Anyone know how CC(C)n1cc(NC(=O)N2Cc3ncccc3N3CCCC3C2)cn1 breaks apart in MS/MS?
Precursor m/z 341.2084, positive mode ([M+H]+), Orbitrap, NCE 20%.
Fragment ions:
mass_to_charge = [190.134,216.113,341.209,152.082]
abundance = [100.0,21.3,18.4,8.3]
assignment = ["C11H16N3+","C12H14N3O+","C18H25N6O+","C7H10N3O+"]
